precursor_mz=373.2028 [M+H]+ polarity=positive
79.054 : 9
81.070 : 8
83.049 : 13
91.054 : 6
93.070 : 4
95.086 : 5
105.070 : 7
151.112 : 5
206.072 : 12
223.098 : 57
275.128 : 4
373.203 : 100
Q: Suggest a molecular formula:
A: C23H24N4O
Q: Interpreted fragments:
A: 223.098 C13H11N4+; 206.072 C13H8N3+; 83.049 C5H7O+
Q: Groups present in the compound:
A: benzene ring, pyridine, pyrimidine
Q: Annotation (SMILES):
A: c1cncc(-c2nc(NC3C4CCOC4C34CCCC4)c3ccccc3n2)c1
Q: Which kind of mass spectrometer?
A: Bruker timsTOF Pro 2
Q: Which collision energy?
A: 20/40/60 eV combined
Q: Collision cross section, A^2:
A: 194.7
